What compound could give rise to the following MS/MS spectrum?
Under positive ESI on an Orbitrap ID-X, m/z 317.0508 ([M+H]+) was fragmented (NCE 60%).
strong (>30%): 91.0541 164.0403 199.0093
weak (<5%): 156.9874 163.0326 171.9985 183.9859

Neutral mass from [M+H]+: 317.0508 - 1.0073 = 316.0435 Da.
My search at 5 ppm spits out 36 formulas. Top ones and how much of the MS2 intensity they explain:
C15H13N2O2PS 0.0 ppm, 100%
C9H12F3N2O5P -0.2 ppm, 100%
C16H13ClN2OS -0.6 ppm, 100%
C11H10F2N4O3S -2.0 ppm, 100%
C9H10ClFN8S +4.3 ppm, 100%
Tie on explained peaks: C16H13ClN2OS vs C15H13N2O2PS. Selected C16H13ClN2OS at -0.6 ppm, RDBE 11.
The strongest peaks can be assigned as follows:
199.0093 C8H8ClN2S+, loss of C8H6O
164.0403 C8H8N2S+, loss of C8H6ClO
91.0541 C7H7+, loss of C9H7ClN2OS; benzyl/tropylium
Suggested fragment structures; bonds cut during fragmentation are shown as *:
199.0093 *Nc1nc2cc(Cl)c(C)cc2s1
164.0403 *Nc1nc2cc(*)c(C)cc2s1
91.0541 *Cc1ccccc1
Note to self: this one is Cc1cc2sc(NC(=O)Cc3ccccc3)nc2cc1Cl, C16H13ClN2OS.
